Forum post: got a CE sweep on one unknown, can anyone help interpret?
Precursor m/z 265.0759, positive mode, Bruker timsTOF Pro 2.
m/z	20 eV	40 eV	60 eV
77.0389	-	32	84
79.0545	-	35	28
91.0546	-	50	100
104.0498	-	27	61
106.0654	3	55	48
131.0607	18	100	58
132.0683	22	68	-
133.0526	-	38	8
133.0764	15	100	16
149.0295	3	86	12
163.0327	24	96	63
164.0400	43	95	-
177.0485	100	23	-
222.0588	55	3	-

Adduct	[M+H]+
Formula	C11H12N4O2S
Smiles	COC(=O)CSc1nnnn1-c1cccc(C)c1
